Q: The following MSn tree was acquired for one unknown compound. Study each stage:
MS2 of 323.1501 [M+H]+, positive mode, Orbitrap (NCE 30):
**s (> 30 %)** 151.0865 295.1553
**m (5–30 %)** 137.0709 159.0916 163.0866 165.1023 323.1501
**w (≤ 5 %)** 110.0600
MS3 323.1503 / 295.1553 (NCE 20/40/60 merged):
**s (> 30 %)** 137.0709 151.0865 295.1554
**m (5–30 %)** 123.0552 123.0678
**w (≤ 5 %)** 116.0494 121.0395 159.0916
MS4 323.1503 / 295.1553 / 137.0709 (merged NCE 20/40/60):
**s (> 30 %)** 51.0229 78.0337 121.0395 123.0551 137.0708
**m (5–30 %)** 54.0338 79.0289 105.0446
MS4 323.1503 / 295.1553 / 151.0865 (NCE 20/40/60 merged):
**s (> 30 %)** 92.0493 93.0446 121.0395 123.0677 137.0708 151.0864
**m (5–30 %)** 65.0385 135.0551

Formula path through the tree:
C18H19N4O2+, minus CO gives C17H19N4O+, minus C10H10N2 gives C7H9N2O+
C18H19N4O2+, minus CO gives C17H19N4O+, minus C9H8N2 gives C8H11N2O+
Question: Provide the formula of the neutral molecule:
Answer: C18H18N4O2
Question: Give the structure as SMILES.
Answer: COc1cc(N2CCN(Cc3cccc(C#N)c3)CC2=O)ccn1
